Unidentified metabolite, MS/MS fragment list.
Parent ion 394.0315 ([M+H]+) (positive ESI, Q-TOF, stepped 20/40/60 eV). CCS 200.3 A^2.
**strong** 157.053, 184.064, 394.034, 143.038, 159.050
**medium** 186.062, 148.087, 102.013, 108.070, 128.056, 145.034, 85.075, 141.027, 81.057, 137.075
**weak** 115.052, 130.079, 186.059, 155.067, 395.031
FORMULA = C17H17BrClN3O
SMILES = CCc1ncc(Cl)c(C(=O)NC2CC(c3ccc(Br)cc3)C2)n1
